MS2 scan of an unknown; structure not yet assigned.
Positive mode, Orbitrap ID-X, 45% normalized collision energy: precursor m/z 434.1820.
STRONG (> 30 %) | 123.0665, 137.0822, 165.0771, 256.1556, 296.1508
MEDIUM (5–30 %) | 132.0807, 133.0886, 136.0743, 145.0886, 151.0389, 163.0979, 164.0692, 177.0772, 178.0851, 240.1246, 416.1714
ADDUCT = [M+H]+
FORMULA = C23H23N5O4
GROUPS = amide, aniline nitrogen, benzene ring, piperazine, pyrimidine
SMILES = c1c(NC(=O)COc2ccc3c(c2)OCO3)ncnc1N1CCN(c2ccccc2)CC1
